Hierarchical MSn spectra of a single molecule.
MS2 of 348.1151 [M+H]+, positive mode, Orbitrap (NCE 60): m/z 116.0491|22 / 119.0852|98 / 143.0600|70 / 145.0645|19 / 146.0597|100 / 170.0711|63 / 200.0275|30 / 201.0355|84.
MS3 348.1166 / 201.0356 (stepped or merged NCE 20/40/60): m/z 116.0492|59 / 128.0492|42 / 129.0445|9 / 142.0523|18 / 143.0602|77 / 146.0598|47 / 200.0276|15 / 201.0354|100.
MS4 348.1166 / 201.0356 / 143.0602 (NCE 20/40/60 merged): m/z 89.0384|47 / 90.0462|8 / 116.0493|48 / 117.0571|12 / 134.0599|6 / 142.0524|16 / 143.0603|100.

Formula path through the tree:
C20H18N3OS+, minus C10H11O gives C10H7N3S+
Which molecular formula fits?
C20H17N3OS
Tentative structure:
Cc1ccc(C(=O)CSc2nnc3ccc4ccccc4n23)cc1C
